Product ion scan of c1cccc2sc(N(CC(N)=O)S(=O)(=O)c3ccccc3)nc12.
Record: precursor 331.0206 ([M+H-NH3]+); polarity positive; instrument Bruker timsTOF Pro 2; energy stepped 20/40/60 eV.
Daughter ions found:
- Large: 77.0387 [C6H5+]	141.0010 [C6H5O2S+]	190.0197 [C9H6N2OS+]	331.0217 [C15H11N2O3S2+]
- Medium: 125.0057 [C6H5OS+]	135.0138 [C7H5NS+]
- Small: 97.0120 [C5H5S+]	189.0124 [C9H5N2OS+]
